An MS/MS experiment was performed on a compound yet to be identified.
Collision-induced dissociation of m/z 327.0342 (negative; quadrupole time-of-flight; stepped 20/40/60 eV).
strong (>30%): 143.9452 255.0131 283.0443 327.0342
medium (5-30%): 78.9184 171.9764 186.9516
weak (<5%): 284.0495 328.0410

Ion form [M-H]-; neutral M computed as 327.0342 + 1.0073 = 328.0415.
Elemental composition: C13H17BrN2O3, -2.4 ppm, RDBE 6.
Annotated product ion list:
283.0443 C12H16BrN2O-, loss of carbon dioxide (CO2)
255.0131 C10H12BrN2O-, loss of C3H4O2
186.9516 C5H4BrN2O-, loss of C8H12O2
171.9764 C6H7BrN-, loss of C7H9NO3
143.9452 C4H3BrN-, loss of C9H13NO3
78.9184 Br-, loss of C13H16N2O3; bromide
Substructures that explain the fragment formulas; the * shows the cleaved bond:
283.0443 *C1CCCN(C(=O)c2cc(Br)cn2CC)C1
171.9764 *c1cc(Br)cn1CC
143.9452 *c1cc(Br)cn1*
Verdict: 1-(4-bromo-1-ethyl-1H-pyrrole-2-carbonyl)piperidine-3-carboxylic acid, formula C13H17BrN2O3, SMILES CCn1cc(Br)cc1C(=O)N1CCCC(C(=O)O)C1.
